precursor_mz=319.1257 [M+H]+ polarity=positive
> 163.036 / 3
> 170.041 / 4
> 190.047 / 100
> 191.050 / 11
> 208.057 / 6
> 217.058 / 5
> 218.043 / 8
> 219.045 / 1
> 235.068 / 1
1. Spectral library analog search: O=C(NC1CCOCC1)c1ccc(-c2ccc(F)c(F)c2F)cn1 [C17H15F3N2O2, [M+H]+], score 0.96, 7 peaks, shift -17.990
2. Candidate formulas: C17H16F2N2O2 (+1.4 ppm), C14H20ClF5 (+3.3 ppm), C12H25ClFO4P (+6.7 ppm); 56 CHNOPSFCl formulas within 10 ppm
3. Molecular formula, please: C17H16F2N2O2
4. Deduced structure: O=C(NC1CCOCC1)c1ccc(-c2cc(F)ccc2F)cn1
5. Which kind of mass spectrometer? Bruker timsTOF Pro 2
6. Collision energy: 40 eV
7. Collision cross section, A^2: 179.5
